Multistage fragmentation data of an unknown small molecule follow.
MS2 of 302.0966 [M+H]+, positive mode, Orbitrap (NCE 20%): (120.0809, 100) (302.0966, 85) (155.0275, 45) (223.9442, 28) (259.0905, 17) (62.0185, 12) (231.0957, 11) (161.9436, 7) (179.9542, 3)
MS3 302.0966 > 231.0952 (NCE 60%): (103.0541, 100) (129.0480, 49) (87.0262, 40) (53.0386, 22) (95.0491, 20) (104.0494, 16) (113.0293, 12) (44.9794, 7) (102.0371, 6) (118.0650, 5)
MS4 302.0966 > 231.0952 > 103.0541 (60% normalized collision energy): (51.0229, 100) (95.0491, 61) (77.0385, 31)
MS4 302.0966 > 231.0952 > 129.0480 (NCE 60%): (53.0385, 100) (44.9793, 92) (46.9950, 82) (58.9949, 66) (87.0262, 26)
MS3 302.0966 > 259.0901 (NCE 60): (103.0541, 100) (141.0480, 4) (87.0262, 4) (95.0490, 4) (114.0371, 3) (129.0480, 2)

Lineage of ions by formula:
C15H16N3O2S+ -(C2HNO2)-> C13H15N2S+ -(C5H8N2S)-> C8H7+
C15H16N3O2S+ -(C2HNO2)-> C13H15N2S+ -(C8H6)-> C5H9N2S+
C15H16N3O2S+ -(CHNO)-> C14H15N2OS+
Q: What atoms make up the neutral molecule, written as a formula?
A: C15H15N3O2S
Q: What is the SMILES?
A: Cc1nc(N2C(=O)NC(C)(c3ccccc3)C2=O)sc1C
